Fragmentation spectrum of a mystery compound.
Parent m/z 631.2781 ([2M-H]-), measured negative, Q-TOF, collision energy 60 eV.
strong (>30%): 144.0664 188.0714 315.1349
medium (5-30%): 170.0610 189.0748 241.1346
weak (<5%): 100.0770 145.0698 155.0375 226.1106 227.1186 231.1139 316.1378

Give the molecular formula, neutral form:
C17H20N2O4
Annotated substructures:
carboxylic acid; amide; benzene ring; indole; morpholine
Output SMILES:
C1COC(CC(=O)O)CN1C(=O)Cc1cn(C)c2ccccc12
